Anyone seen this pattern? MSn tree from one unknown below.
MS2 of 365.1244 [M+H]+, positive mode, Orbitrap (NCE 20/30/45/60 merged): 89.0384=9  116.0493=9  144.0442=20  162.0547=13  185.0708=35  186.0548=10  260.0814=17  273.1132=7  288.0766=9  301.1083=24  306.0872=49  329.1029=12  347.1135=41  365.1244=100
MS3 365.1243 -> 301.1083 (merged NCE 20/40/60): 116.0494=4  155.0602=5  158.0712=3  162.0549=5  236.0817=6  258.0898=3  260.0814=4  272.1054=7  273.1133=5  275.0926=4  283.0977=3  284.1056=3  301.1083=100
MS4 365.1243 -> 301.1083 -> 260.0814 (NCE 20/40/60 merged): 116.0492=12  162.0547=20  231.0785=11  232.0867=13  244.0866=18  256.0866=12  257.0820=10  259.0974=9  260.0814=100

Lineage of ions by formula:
C19H17N4O4+ -(CH4O3)-> C18H13N4O+ -(C2H3N)-> C16H10N3O+
1. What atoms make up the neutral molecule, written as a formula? C19H16N4O4
2. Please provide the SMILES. Cc1cc(Nc2ccccc2C(=O)O)nc(Nc2cccc(C(=O)O)c2)n1
